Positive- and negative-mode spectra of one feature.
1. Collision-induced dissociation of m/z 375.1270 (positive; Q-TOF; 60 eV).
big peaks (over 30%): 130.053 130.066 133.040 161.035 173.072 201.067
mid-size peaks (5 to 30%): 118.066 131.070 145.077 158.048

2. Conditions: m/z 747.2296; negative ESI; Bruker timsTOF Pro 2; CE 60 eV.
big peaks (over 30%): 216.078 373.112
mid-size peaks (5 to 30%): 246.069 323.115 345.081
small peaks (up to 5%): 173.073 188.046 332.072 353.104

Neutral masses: 374.1197 from 375.1270 as [M+H]+, 374.1184 from 747.2296 as [2M-H]-.
What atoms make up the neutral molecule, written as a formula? C18H16F2N4O3. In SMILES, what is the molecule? O=C(NCc1ccc(OC(F)F)cn1)c1ccc2c(c1)[nH]c(=O)n2C1CC1.
